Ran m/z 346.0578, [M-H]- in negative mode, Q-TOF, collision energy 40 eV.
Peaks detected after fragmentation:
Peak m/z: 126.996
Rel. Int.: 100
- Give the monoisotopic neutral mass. 347.0648
- Which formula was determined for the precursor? C14H12ClF3N3O2-
- Note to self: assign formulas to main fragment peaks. 126.996 C6H4ClO-
- To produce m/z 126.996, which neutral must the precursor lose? C8H8F3N3O
- So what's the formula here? C14H13ClF3N3O2
- Any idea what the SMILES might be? N(C(=O)CCOc1ccccc1Cl)c1cnn(CC(F)(F)F)c1
